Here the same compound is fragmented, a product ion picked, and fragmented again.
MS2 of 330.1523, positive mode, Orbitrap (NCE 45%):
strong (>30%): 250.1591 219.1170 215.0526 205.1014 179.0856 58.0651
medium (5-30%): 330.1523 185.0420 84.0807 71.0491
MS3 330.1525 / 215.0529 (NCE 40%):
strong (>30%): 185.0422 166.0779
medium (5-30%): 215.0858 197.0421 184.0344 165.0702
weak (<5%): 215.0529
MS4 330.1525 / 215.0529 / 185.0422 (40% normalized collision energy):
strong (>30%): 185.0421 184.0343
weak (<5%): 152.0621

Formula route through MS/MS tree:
C19H24NO2S+, minus C6H13NO gives C13H11OS+, minus CH2O gives C12H9S+
{"adduct": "[M+H]+", "formula": "C19H23NO2S", "smiles": "CN(C)CCCC1c2ccccc2-c2ccccc2CS1(=O)=O", "name": "3-(6,6-dioxido-5,7-dihydrodibenzo[c,e]thiepin-5-yl)-N,N-dimethyl-1-propanamine"}
